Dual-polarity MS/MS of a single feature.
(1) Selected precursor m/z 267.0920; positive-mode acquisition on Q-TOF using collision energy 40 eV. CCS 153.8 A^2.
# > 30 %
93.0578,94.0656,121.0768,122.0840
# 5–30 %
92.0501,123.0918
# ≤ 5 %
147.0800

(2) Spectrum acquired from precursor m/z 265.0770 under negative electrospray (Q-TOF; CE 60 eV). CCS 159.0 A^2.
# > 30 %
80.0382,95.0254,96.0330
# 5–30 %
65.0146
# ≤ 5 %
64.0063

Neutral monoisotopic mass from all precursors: 266.0847 from 267.0920 as [M+H]+, 266.0843 from 265.0770 as [M-H]-.
1. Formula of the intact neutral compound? C11H14N4O2S
2. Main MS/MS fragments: from the [M+H]+ precursor, 123.0918 C7H11N2+; 122.0840 C7H10N2+; 121.0768 C7H9N2+; 94.0656 C6H8N+; 93.0578 C6H7N+
3. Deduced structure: Cc1cccc(N(C)S(=O)(=O)c2cnc(C)[nH]2)n1
